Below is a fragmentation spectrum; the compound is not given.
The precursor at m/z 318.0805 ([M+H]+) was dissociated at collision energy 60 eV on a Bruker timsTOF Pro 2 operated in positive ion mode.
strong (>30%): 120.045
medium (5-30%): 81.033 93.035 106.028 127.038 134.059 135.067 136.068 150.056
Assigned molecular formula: C16H15NO4S
Propose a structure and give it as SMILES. O=S(=O)(c1ccc2c(c1)CCO2)N1CCOc2ccccc21
Compound: 4-(2,3-dihydro-1-benzofuran-5-sulfonyl)-3,4-dihydro-2H-1,4-benzoxazine
